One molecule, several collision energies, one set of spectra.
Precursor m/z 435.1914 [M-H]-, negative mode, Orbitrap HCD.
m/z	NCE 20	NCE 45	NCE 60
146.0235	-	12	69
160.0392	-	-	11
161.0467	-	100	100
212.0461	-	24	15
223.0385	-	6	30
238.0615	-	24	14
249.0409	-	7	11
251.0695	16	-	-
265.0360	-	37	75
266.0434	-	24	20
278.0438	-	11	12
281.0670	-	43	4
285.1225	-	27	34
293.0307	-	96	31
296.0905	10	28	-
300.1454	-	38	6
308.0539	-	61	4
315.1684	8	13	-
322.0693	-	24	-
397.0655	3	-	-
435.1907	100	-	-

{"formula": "C25H28N2O5", "smiles": "COc1ccc(-c2c(NC(=O)CN3CCC(C)CC3)oc3ccccc3c2=O)cc1OC"}
